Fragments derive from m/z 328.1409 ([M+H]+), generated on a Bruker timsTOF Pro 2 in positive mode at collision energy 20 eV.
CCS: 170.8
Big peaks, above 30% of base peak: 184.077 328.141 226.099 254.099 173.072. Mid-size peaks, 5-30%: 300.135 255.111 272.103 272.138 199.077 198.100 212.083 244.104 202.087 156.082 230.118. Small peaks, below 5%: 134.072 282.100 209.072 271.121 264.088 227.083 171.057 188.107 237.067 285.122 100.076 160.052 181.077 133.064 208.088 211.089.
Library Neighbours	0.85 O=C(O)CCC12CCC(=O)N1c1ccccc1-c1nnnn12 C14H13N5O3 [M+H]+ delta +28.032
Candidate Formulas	C16H17N5O3 (+1.5 ppm), C11H18ClN9O (+4.1 ppm), C14H16F3N5O (+9.0 ppm); 41 CHNOPSFCl formulas within 10 ppm
Formula	C16H17N5O3
Smiles	CCOC(=O)CCC12CCC(=O)N1c1ccccc1-c1nnnn12
